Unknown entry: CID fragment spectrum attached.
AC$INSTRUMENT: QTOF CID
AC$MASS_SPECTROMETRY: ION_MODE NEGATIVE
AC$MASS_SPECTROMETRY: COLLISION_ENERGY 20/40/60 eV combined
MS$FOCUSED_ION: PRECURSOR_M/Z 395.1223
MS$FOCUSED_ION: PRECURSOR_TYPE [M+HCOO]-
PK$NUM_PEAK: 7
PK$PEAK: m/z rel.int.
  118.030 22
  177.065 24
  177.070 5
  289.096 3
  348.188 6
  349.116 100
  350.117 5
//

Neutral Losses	CH2O2 (formic acid from the adduct) to 349.116
Formula	C18H17F3N2O2
Smiles	O=C(Cc1cccnc1)N1CC(O)CC1c1ccccc1C(F)(F)F
